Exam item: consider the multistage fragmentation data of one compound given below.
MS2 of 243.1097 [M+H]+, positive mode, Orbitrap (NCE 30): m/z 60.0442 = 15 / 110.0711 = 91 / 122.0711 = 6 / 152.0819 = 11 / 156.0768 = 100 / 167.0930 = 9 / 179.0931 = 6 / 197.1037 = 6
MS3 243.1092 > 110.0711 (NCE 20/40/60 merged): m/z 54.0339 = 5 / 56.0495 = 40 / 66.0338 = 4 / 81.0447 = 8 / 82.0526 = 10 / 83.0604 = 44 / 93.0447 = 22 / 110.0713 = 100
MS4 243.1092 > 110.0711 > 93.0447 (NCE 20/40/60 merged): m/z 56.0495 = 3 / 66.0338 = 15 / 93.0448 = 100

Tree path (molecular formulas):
C9H15N4O4+ -(C4H7NO4)-> C5H8N3+ -(H3N)-> C5H5N2+
Anyone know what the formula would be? C9H14N4O4. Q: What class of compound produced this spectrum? Amino acids, peptides, and analogues. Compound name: Ser-His. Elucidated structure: NC(CO)C(=O)NC(Cc1cnc[nH]1)C(=O)O.
